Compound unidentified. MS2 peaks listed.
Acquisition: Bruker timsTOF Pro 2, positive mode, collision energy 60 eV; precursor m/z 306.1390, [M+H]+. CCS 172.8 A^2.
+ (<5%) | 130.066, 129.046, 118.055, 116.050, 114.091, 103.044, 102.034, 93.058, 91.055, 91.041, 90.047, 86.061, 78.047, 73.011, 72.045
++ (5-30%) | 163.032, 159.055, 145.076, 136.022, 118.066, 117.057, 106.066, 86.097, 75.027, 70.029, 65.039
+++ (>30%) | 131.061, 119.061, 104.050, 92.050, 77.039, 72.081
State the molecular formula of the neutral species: C14H19N5OS
Structure, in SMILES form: CCCNC(=O)C(C)SCc1nnnn1-c1ccccc1
